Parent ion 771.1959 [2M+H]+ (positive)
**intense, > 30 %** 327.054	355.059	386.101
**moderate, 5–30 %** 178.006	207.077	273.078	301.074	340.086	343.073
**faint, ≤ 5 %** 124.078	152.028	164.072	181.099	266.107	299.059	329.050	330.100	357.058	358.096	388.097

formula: C18H16ClN5O3
groups: amide, methoxy, benzene ring, aryl chloride
smiles: CNC(=O)c1ccc(OC)c(NC(=O)c2cn(-c3ccccc3Cl)nn2)c1
instrument: Bruker timsTOF Pro 2
collision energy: 40 eV
ccs: 266.8
